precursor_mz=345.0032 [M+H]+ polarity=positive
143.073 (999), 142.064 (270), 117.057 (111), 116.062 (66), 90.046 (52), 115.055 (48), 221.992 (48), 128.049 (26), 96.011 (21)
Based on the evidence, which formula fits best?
C11H13BrN4O2S
Loss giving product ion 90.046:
C4H8BrN4O2S
Compute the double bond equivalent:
7
Structure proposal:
c1cc(-n2cc(CNS(C)(=O)=O)nn2)c(C)cc1Br
Title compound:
N-{[1-(4-bromo-2-methylphenyl)-1H-1,2,3-triazol-4-yl]methyl}methanesulfonamide
MS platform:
Bruker timsTOF Pro 2
CE:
40 eV
Collision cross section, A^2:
170.8
